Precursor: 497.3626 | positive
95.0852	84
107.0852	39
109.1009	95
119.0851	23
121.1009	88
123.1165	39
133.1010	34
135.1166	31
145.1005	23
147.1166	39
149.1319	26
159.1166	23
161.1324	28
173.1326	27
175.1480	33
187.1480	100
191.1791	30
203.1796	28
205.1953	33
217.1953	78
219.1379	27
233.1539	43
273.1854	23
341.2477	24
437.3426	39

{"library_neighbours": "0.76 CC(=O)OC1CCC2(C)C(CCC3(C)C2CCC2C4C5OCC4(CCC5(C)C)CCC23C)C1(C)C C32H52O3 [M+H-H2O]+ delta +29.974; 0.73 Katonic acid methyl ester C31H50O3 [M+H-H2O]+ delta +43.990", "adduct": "[M+H-H2O]+", "neutral_mass": "514.3658", "candidate_formulas": "C32H50O5 (+0.1 ppm), C20H45F3N10O2 (-3.9 ppm), C26H52F2O7 (-4.3 ppm); 37 CHNOPSFCl formulas within 5 ppm", "formula": "C32H50O5", "fragments": "217.1953 C16H25+, 187.1480 C14H19+, 121.1009 C9H13+, 109.1009 C8H13+, 95.0852 C7H11+", "smiles": "CC(=O)OC1CCC2(C)C(CCC3(C)C2C(O)C=C2C4C(C)C(C)CCC4(C)CCC23C)C1(C)C(=O)O", "name": "3-O-acetyl-11-hydroxy-beta-boswellic acid", "instrument": "Orbitrap ID-X", "collision_energy": "NCE 30"}
